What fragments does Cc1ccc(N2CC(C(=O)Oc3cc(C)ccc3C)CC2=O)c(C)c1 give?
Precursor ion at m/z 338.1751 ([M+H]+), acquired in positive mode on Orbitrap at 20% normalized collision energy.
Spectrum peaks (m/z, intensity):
# Minor, 0-5%
122.0597
# Moderate, 5-30%
134.0962 [C9H12N+], 188.1067 [C12H14NO+], 216.1017 [C13H14NO2+]
# Major, 30-100%
338.1743 [C21H24NO3+]
